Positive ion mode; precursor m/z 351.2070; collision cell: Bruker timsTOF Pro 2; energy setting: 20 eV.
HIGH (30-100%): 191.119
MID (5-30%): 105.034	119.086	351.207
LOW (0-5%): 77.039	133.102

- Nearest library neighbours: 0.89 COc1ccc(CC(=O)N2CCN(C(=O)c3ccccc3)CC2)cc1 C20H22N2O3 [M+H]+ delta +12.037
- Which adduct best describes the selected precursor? [M+H]+
- Neutral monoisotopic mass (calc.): 350.1994
- What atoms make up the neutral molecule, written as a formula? C22H26N2O2
- MS2 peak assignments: 191.119 C11H15N2O+; 119.086 C9H11+; 105.034 C7H5O+
- Sum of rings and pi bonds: 11
- Structure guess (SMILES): c1ccc(C(=O)N2CCN(C(=O)CCc3ccc(C)cc3C)CC2)cc1
